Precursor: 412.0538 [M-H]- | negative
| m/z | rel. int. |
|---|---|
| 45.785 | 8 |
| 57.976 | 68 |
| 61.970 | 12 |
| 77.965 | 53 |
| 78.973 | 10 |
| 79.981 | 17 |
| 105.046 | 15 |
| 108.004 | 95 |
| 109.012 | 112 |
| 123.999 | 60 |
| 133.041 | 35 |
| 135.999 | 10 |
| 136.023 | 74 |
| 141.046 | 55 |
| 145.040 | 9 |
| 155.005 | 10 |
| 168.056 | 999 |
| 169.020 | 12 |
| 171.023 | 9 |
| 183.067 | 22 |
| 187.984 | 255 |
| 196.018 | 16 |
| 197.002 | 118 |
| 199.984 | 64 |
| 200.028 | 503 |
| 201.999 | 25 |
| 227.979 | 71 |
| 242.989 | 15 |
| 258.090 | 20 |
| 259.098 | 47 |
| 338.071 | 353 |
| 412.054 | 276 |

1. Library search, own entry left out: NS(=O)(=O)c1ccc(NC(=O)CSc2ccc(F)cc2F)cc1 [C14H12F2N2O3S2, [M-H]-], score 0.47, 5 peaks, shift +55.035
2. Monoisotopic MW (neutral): 413.0616
3. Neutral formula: C18H15N5O3S2
4. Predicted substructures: amide; sulfonamide; thioether; benzene ring; pyridine
5. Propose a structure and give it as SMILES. S(N)(=O)(=O)c1ccc(NC(=O)CSc2nnc3ccc4ccccc4n23)cc1
6. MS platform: Orbitrap ID-X, MSn scans merged into one pseudo-MS2
7. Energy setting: NCE 20/30/40/60 merged
